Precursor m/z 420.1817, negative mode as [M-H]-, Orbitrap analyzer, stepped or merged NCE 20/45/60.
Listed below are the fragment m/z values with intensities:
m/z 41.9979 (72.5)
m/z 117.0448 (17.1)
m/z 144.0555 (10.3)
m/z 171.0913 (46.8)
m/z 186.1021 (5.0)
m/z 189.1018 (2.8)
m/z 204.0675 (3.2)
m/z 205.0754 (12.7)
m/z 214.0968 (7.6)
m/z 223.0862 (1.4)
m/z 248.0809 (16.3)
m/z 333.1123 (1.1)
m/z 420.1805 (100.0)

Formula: C26H23N5O
Smiles: CC(C)C(NC(=O)c1cc(-c2cccnc2)nc2ccccc12)c1nc2ccccc2[nH]1
